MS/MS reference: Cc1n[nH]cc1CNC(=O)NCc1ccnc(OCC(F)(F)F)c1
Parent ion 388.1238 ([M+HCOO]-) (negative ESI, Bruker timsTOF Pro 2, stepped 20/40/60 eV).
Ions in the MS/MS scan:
248.0659[1000] C9H9F3N3O2-|299.1129[50]|342.1185[952] C14H15F3N5O2-
Ion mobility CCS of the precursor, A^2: 191.4
